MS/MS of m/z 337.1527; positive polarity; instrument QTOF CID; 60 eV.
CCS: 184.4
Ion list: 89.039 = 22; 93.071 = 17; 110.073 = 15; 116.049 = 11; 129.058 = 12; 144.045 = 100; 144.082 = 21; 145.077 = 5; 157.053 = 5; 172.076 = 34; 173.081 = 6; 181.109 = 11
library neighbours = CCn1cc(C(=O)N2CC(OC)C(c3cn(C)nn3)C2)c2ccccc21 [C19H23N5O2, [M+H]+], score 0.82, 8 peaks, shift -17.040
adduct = [M+Na]+
neutral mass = 314.1630
formula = C18H22N2O3
smiles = CCn1cc(C(=O)N(CC(C)C(=O)O)C2CC2)c2ccccc21
